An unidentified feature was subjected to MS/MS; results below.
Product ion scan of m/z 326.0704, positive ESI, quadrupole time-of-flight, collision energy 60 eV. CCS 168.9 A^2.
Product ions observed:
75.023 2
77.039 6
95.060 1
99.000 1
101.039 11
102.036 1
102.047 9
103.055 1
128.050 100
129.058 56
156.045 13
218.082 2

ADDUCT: [M+H]+
NEUTRAL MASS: 325.0618
FORMULA: C17H12ClN3O2
SMILES: Clc1ccc(NC(=O)c2cccc3ncccc23)cc1C(N)=O
